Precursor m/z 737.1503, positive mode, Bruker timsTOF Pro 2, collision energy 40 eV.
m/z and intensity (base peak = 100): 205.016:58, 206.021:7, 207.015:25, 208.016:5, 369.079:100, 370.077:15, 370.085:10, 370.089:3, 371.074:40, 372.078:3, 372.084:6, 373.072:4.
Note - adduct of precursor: [2M+H]+. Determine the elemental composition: C15H17ClN4O3S. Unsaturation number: 9. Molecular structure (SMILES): CS(=O)(=O)NC1CCN(C(=O)c2cnn(-c3ccc(Cl)cc3)c2)C1.
